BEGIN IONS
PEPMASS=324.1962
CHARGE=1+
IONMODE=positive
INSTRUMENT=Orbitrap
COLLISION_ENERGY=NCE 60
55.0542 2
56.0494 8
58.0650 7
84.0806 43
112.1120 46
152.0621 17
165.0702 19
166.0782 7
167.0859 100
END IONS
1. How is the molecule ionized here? [M+H]+
2. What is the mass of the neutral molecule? 323.1885
3. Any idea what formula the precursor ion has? C21H26NO2+
4. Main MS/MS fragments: 167.0859 C13H11+, 166.0782 C13H10+, 165.0702 C13H9+, 112.1120 C7H14N+, 84.0806 C5H10N+, 58.0650 C3H8N+, 56.0494 C3H6N+
5. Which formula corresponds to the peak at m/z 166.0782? C13H10+
6. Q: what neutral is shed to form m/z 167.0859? C8H15NO2
7. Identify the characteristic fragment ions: 84.0806 = tetrahydropyridinium (piperidine type)
8. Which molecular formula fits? C21H25NO2
9. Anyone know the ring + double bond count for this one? 10
10. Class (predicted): Benzene and substituted derivatives / Diphenylmethanes
11. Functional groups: ester, tertiary amine, benzene ring, piperidine
12. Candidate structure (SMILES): CCN1CCCC(OC(=O)C(c2ccccc2)c2ccccc2)C1
13. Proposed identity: piperidolate
